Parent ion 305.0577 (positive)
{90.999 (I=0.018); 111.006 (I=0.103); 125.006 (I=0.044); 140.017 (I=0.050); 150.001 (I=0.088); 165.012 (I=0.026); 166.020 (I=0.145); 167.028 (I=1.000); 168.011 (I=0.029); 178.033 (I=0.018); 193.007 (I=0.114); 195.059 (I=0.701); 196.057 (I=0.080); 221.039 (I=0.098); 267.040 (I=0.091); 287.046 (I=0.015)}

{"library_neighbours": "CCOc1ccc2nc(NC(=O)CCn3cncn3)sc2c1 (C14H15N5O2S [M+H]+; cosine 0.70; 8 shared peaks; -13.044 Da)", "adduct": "[M+H]+", "neutral_mass": "304.0493", "formula": "C12H11F3N2O2S", "smiles": "O=C(CC(F)(F)F)Nc1nc2ccc(OCC)cc2s1", "instrument": "Bruker timsTOF Pro 2", "collision_energy": "40 eV"}
